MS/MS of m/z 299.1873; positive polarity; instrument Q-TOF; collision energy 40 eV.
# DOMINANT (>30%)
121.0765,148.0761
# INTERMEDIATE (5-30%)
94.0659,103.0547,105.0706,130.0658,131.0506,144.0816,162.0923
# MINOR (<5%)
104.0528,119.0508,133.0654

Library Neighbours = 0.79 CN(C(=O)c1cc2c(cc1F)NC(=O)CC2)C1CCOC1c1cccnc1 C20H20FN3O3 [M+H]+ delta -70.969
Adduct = [M+H]+
Formula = C17H22N4O
Fragments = 162.0923 C10H12NO+, 148.0761 C9H10NO+, 144.0816 C10H10N+, 131.0506 C9H7O+, 130.0658 C9H8N+, 121.0765 C7H9N2+, 105.0706 C8H9+, 103.0547 C8H7+
Groups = amide, secondary amine, benzene ring, pyrazole
Smiles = CNCCc1ccccc1C(=O)NC1CCCc2cn[nH]c21
